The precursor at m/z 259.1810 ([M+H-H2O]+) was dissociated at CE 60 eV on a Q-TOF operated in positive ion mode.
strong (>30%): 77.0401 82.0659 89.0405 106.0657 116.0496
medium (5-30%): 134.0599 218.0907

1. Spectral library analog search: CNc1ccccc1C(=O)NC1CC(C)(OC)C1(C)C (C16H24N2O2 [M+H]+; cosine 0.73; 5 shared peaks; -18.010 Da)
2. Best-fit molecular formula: C16H24N2O2
3. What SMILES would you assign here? NC(=O)c1cccc(CNCC2(O)CCCCCC2)c1
